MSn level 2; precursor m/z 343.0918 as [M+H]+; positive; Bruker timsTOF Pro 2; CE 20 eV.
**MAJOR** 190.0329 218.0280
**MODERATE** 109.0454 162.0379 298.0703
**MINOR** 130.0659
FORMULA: C18H15FN2O2S
FRAGMENTS: 218.0280 C11H8NO2S+; 109.0454 C7H6F+
DIAGNOSTIC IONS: 109.0454 = fluorobenzyl
GROUPS: amide, benzene ring, thiazole, aryl fluoride
NAME: N-[(2-fluorophenyl)methyl]-2-(2-oxo-5-phenyl-2,3-dihydro-1,3-thiazol-3-yl)acetamide
SMILES: O=C(Cn1cc(-c2ccccc2)sc1=O)NCc1ccccc1F
